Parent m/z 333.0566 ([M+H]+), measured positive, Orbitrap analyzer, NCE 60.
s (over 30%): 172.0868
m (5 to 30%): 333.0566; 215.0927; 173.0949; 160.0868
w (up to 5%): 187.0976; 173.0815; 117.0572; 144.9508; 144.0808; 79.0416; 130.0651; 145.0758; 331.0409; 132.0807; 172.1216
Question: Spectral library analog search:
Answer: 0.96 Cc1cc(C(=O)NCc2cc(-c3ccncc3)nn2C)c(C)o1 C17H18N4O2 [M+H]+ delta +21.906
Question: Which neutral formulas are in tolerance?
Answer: C17H10F2O5 (-0.9 ppm), C11H18ClFO6S (-1.0 ppm), C15H13ClN4OS (-1.6 ppm), C13H17O6PS (+2.9 ppm); 50 CHNOPSFCl formulas within 5 ppm
Question: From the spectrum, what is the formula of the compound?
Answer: C15H13ClN4OS
Question: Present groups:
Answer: amide, pyridine, thiophene, pyrazole, aryl chloride
Question: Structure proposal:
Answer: Clc1ccc(C(=O)NCc2cc(-c3ccncc3)nn2C)s1
